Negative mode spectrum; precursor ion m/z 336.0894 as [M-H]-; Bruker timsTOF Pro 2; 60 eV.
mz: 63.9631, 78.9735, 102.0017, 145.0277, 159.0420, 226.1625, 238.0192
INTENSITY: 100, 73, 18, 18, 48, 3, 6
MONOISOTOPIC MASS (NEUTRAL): 337.0959
Which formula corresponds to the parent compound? C14H18F3NO3S
Which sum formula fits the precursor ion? C14H17F3NO3S-
Sum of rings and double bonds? 5
Identify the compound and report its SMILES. C1(O)CCCCC1NS(=O)(=O)Cc1cccc(C(F)(F)F)c1
Compound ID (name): N-[(1S,2S)-2-hydroxycyclohexyl]-1-[3-(trifluoromethyl)phenyl]methanesulfonamide
